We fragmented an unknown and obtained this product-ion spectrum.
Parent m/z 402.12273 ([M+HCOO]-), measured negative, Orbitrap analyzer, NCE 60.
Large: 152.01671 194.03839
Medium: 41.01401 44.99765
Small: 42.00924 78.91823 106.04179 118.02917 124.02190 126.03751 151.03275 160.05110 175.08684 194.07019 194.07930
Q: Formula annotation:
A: C17H19N5O2S
Q: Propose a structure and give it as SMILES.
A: COc1ccc(CCNC(=O)c2c(-n3cnnn3)sc(C)c2C)cc1
